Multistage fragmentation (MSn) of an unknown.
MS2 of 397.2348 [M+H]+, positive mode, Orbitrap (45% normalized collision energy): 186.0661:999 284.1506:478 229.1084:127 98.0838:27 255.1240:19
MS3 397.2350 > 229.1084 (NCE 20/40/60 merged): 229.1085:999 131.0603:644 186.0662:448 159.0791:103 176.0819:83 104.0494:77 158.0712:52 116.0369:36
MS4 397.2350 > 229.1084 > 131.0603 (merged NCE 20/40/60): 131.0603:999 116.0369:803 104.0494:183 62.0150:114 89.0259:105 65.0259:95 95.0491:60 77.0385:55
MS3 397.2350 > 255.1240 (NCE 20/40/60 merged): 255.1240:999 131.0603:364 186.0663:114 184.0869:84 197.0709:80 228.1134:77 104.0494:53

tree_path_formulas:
C21H29N6O2+ -(C9H16N2O)-> C12H13N4O+ -(C4H6N2O)-> C8H7N2+
C21H29N6O2+ -(C7H14N2O)-> C14H15N4O+
Formula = C21H28N6O2
Smiles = CNc1ncnc2cc(C(=O)N3CCN(CC(=O)N4CCCCC4)CC3)ccc12
